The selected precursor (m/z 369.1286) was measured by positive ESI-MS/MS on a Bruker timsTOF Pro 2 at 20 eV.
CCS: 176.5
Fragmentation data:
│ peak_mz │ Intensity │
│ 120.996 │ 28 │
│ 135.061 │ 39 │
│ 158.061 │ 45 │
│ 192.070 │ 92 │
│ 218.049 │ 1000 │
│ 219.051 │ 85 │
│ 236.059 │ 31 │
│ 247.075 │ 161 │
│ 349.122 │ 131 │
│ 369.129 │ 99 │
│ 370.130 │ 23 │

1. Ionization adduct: [M+H]+
2. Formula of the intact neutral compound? C17H21FN2O4S
3. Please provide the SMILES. c1cccc(C2(F)CC2NC(=O)N2CC3C(OC)CS(=O)(=O)C3C2)c1
